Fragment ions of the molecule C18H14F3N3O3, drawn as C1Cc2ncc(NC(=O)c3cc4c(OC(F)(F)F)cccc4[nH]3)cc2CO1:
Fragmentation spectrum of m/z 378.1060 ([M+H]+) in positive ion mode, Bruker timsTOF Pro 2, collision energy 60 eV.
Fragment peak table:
121.0765   100
147.0558   69
151.0870   64
177.0665   17
173.0215   6
94.0658   5
116.0499   3
93.0503   3
104.0502   3
228.0273   3
119.0610   2
77.0392   2
